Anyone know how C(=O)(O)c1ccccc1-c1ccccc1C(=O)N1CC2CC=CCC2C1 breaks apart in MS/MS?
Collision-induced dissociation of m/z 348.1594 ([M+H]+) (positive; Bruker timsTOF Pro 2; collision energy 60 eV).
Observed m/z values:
# peak_mz|int|assignment
77.039|56|C6H5+
79.055|100|C6H7+
80.050|5|C5H6N+
81.070|6|C6H9+
91.055|74|C7H7+
93.070|27|C7H9+
94.066|9|C6H8N+
103.055|4|C8H7+
105.070|29|C8H9+
107.086|16|C8H11+
121.065|5|C8H9O+
122.097|5|C8H12N+
151.055|15|C12H7+
152.062|44|C12H8+
153.070|61|C12H9+
179.050|8|C13H7O+
181.065|24|C13H9O+
